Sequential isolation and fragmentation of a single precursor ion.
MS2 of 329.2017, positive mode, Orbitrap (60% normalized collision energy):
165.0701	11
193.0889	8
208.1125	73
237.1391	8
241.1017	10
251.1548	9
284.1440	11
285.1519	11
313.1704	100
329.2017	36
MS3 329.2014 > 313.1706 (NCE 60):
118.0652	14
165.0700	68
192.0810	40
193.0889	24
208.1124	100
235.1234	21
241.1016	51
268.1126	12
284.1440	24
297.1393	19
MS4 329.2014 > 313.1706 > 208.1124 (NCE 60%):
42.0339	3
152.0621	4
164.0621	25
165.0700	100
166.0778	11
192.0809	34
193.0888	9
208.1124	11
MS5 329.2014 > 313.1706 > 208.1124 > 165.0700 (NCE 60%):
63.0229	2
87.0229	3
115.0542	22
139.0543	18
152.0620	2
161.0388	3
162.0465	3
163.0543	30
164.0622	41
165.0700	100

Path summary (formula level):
C23H25N2+ -(CH4)-> C22H21N2+ -(C7H7N)-> C15H14N+ -(C2H5N)-> C13H9+
adduct: [M]+
formula: C23H25N2+
name: Malachite green cation
smiles: c1cc(C(=C2C=CC(=[N+](C)C)C=C2)c2ccccc2)ccc1N(C)C
